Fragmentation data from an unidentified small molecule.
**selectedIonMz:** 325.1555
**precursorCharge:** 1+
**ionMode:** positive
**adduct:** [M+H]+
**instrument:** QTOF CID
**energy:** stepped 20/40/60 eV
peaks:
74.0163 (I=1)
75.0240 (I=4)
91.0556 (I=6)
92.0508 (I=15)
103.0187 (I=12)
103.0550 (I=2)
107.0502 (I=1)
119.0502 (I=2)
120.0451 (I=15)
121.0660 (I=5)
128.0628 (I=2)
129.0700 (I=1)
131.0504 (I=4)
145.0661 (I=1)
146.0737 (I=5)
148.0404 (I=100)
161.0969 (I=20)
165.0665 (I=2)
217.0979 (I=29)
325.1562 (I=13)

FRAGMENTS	217.0979 C12H13N2O2+; 161.0969 C11H13O+; 148.0404 C8H6NO2+; 120.0451 C7H6NO+; 92.0508 C6H6N+
DIAGNOSTIC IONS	91.0556 = benzyl/tropylium
FORMULA	C19H20N2O3
SMILES	COc1ccccc1C1CCCN1C(=O)c1cccc(C(N)=O)c1
